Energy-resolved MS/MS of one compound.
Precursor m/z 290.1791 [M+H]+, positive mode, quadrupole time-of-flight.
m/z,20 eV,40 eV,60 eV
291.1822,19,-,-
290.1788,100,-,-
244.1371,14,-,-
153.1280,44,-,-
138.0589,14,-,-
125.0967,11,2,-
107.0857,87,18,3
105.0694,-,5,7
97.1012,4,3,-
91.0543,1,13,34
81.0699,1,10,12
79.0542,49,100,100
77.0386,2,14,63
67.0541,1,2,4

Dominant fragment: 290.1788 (C14H28NO3S+) at low energy, 79.0542 (C6H7+) at high energy.
Fragments: 244.1371 C12H22NO2S+; 153.1280 C10H17O+; 138.0589 C4H12NO2S+; 125.0967 C8H13O+; 107.0857 C8H11+; 91.0543 C7H7+; 81.0699 C6H9+; 79.0542 C6H7+
Formula: C14H27NO3S
Smiles: CCOC1CC(N(C)CCS(C)(=O)=O)C12CCCC2
